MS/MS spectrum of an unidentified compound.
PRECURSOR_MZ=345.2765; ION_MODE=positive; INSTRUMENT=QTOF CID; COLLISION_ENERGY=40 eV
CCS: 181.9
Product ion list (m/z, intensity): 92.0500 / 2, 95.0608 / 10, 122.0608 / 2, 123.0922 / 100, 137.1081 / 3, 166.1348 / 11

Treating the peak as [M+H]+ leaves a neutral of 345.2765 - 1.0073 = 344.2692 Da.
Mass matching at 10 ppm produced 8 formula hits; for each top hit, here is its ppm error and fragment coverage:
C19H32N6 +1.1 ppm, 98%
C16H33FN6O -2.2 ppm, 97%
C16H36N6S -8.7 ppm, 97%
Candidate C19H32N6 preferred (+1.1 ppm, RDBE 7); candidates such as C16H36N6S achieve the same coverage only with more heteroatom kinds.
Consistent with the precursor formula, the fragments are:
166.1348 C9H16N3+, loss of C10H17N3
123.0922 C7H11N2+, loss of C12H22N4
95.0608 C5H7N2+, loss of C14H26N4
Pieces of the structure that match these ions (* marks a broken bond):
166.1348 *CN(C)CCc1cnn(CC)c1
123.0922 *CCc1cnn(CC)c1
95.0608 *c1cnn(CC)c1
The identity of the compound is CCn1cc(CCN(C)CC2CCCN(C)C2c2ccnn2C)cn1, formula C19H32N6.
